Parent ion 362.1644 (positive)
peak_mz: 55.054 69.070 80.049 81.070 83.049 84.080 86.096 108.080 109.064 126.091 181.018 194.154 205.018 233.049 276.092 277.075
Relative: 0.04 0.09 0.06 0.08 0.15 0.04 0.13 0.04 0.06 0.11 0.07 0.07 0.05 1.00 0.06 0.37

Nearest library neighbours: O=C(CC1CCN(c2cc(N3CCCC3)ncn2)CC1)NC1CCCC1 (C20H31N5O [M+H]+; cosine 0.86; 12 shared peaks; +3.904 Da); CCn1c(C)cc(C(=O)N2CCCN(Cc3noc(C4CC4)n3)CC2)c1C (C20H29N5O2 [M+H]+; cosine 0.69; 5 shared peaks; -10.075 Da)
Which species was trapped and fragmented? [M+H]+
Candidate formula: C17H23N5O2S
Elemental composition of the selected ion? C17H24N5O2S+
Proposed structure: O=C(CC1CCN(c2nnc(-c3ccon3)s2)CC1)NC1CCCC1
MS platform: Orbitrap ID-X
Which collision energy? 45% (normalized)
